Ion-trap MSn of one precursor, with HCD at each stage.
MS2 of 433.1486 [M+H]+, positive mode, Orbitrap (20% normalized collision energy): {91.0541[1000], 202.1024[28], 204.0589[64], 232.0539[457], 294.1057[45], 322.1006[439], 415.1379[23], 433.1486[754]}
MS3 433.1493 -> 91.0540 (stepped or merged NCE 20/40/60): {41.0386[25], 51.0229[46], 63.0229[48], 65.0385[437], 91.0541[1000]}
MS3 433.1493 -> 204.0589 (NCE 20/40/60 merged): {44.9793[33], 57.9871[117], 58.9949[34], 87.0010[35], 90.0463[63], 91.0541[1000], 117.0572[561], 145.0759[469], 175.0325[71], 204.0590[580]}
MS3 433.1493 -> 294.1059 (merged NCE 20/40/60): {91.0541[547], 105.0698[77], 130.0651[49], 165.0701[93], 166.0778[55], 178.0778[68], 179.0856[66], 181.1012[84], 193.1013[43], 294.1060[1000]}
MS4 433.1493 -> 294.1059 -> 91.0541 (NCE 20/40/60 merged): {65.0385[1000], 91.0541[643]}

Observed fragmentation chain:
C24H22FN4OS+ -(C17H15FN4OS)-> C7H7+
C24H22FN4OS+ -(C14H12FNO)-> C10H10N3S+
C24H22FN4OS+ -(C7H6FNO)-> C17H16N3S+ -(C10H9N3S)-> C7H7+
Formula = C24H21FN4OS
Smiles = O=C(CSc1nnc(Cc2ccccc2)n1Cc1ccccc1)Nc1ccc(F)cc1
